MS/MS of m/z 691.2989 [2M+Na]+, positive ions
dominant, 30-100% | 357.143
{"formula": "C18H18N6O", "fragments": "357.143 C18H18N6NaO+", "rdbe": "13", "instrument": "Bruker timsTOF Pro 2", "collision_energy": "40 eV", "ccs": "247.7"}
